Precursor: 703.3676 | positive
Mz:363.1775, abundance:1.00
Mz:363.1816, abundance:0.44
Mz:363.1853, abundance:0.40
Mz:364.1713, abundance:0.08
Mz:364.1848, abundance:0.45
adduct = [2M+Na]+
formula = C19H24N4O2
instrument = Bruker timsTOF Pro 2
collision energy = 20 eV
ccs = 270.7
